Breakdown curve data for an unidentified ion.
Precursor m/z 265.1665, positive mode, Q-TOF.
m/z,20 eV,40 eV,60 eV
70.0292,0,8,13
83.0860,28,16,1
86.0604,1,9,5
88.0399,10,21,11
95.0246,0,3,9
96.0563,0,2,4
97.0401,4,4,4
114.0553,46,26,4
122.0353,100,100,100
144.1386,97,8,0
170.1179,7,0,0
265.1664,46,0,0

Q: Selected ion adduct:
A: [M+H]+
Q: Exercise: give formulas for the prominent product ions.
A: 144.1386 C8H18NO+; 122.0353 C5H4N3O+; 114.0553 C5H8NO2+; 88.0399 C3H6NO2+; 83.0860 C6H11+; 70.0292 C3H4NO+
Q: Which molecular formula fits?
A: C13H20N4O2
Q: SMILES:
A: CC(C)CC1COCCN1C(=O)Nc1ccnnc1
Q: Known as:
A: 3-(2-methylpropyl)-N-(pyridazin-4-yl)morpholine-4-carboxamide
